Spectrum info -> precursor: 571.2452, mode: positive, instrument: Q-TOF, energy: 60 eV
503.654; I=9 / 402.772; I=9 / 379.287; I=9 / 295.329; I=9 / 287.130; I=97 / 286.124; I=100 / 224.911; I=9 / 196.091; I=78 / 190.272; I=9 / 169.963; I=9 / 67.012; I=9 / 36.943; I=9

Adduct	[2M+H]+
Formula	C14H17F2NO3
Precursor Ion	C28H35F4N2O6+
Smiles	OC(=O)C(C)(O)CN1CCC(c2c(F)cccc2F)C1
